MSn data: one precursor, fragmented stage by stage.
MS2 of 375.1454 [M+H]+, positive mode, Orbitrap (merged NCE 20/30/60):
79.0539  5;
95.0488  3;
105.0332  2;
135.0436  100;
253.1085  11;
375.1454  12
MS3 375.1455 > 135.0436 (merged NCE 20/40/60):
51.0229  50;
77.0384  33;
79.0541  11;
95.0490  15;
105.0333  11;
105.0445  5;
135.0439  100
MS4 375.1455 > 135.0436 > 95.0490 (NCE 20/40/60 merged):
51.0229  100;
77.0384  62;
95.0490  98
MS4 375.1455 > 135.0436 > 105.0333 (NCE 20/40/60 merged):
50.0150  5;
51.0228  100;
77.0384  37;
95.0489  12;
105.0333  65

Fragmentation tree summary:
C21H19N4O3+ -(C13H12N4O)-> C8H7O2+ -(C2O)-> C6H7O+
C21H19N4O3+ -(C13H12N4O)-> C8H7O2+ -(CH2O)-> C7H5O+
Predicted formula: C21H18N4O3. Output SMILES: Cc1ccc(-c2ccc3nn(Cc4ccc5c(c4)OCO5)c(=O)n3n2)cc1C.
